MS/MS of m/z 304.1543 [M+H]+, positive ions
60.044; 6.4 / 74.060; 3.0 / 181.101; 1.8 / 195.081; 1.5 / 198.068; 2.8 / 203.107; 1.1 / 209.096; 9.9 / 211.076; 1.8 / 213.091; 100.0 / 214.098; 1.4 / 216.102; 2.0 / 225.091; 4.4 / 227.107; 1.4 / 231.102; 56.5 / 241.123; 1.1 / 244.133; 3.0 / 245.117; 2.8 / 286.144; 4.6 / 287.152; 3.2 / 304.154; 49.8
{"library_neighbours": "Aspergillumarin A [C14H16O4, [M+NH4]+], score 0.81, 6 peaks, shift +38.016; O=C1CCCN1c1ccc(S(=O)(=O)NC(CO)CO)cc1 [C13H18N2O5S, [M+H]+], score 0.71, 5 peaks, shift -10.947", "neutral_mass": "303.1471", "formula": "C17H21NO4", "smiles": "COc1ccc2c3c1OC1CC(O)C=CC31CC[N+](C)([O-])C2", "name": "Galanthamine N-Oxide", "reported_from": "Lycoris sanguinea, Lycoris radiata, Lycoris incarnata", "instrument": "Orbitrap ID-X", "collision_energy": "NCE 30%"}
